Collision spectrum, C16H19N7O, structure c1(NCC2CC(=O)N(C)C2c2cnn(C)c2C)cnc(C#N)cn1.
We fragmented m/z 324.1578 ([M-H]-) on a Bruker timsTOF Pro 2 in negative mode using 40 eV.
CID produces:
92.0264:11 104.0255:2 119.0366:100 132.0445:9 135.0926:3 324.1580:13
